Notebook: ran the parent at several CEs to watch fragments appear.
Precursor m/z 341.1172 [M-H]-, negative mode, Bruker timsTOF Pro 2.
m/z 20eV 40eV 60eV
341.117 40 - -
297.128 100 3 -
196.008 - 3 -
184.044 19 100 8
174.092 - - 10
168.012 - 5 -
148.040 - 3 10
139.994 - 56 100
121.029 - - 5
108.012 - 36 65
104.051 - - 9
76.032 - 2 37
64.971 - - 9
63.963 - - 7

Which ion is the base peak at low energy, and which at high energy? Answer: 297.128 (C14H21N2O3S-) and 139.994 (C6H4O2S-), respectively.
1. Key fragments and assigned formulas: 297.128 C14H21N2O3S-, 184.044 C8H10NO2S-, 174.092 C11H12NO-, 148.040 C8H6NO2-, 139.994 C6H4O2S-, 108.012 C2H6NO2S-, 76.032 C6H4-
2. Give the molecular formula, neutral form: C15H22N2O5S
3. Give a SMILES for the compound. CC(C)(C)C(NC(=O)c1ccc(S(=O)(=O)N(C)C)cc1)C(=O)O
